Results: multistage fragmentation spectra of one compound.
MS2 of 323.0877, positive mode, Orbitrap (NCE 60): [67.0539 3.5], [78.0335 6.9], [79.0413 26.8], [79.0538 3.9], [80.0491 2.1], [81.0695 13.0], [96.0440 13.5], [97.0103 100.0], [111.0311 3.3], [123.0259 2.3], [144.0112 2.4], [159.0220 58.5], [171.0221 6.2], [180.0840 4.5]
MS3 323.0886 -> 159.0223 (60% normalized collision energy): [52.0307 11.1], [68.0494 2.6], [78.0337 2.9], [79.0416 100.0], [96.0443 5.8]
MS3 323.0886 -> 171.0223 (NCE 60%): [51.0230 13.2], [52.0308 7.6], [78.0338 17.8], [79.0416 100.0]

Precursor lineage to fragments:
C15H19N2O2S2+ -(C10H12S)-> C5H7N2O2S+
C15H19N2O2S2+ -(C9H12S)-> C6H7N2O2S+
Adduct	[M+H]+
Formula	C15H18N2O2S2
Smiles	c1(S(=O)(=O)NCC2(c3ccsc3)CCCC2)cccnc1
